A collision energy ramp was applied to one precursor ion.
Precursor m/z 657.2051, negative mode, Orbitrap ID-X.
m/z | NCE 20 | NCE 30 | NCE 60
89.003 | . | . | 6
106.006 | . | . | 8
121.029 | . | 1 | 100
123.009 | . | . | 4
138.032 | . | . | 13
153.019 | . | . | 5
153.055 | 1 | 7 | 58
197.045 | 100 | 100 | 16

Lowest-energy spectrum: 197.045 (C9H9O5-) on top. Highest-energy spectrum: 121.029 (C7H5O2-) on top.
{"adduct": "[M-H]-", "fragments": "197.045 C9H9O5-, 153.055 C8H9O3-, 138.032 C7H6O3-, 121.029 C7H5O2-", "formula": "C29H38O17", "smiles": "OCc1cc(OC)c(OC2OC(COC3OCC(O)(COC(=O)c4cc(OC)c(O)c(OC)c4)C3O)C(O)C(O)C2O)c(OC)c1"}
